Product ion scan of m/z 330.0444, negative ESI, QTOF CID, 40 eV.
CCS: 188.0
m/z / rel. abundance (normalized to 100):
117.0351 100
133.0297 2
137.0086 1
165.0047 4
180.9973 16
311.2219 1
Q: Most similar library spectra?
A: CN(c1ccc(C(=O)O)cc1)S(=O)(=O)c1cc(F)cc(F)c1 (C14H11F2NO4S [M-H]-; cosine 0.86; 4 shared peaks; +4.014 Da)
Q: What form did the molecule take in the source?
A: [M-H]-
Q: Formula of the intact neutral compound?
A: C16H13NO5S
Q: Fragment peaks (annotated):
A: 180.9973 C8H5O3S-, 117.0351 C8H5O-
Q: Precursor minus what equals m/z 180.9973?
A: C8H7NO2
Q: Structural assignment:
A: CN(c1ccc(C(=O)O)cc1)S(=O)(=O)c1cc2ccccc2o1
Q: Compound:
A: 4-(N-methyl-1-benzofuran-2-sulfonamido)benzoic acid
